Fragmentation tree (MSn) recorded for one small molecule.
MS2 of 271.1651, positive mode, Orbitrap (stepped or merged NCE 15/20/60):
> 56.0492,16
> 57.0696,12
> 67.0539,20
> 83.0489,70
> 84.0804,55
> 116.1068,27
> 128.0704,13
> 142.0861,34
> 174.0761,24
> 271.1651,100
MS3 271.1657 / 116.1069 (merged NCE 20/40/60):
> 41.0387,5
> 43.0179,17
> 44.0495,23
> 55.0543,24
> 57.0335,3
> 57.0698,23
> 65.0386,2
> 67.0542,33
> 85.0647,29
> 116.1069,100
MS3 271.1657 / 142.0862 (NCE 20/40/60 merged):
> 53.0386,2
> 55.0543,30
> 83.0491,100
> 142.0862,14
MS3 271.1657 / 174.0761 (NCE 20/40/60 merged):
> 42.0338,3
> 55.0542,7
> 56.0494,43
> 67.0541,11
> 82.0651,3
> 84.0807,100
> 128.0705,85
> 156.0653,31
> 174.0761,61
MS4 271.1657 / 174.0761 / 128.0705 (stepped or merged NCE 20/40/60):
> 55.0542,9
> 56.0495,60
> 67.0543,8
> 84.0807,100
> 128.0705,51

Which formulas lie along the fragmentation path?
C13H23N2O4+, minus C7H9NO3 gives C6H14NO+
C13H23N2O4+, minus C6H11NO2 gives C7H12NO2+
Question: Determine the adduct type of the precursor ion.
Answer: [M+H]+
Question: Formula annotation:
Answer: C13H22N2O4
Question: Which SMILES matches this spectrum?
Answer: CN(C(=O)N1CCCC(C(=O)O)C1)C1CCOCC1
